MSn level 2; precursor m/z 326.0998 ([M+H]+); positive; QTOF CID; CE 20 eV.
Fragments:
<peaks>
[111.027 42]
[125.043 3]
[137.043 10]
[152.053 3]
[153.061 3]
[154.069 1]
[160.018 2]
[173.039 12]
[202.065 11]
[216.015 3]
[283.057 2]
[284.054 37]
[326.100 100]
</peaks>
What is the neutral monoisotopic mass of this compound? 325.0919
What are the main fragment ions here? 284.054 C11H14N3O2S2+, 202.065 C7H12N3O2S+, 153.061 C8H11NS+, 137.043 C8H9S+, 125.043 C7H9S+, 111.027 C6H7S+
Molecular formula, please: C14H19N3O2S2
What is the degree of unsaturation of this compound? 7
Substructures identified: sulfonamide; thiophene; pyrazole
SMILES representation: CC1c2ccsc2CCN1S(=O)(=O)c1cnn(C(C)C)c1
